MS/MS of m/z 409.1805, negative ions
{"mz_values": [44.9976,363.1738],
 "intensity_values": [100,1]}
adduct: [M+HCOO]-
formula: C19H28N2O3S
groups: amide; methoxy; carbamate; thioether; benzene ring; piperidine
smiles: COC(=O)N1CCC(CNC(=O)Cc2ccc(SC(C)C)cc2)CC1
instrument: Orbitrap ID-X
collision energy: 15% (normalized)
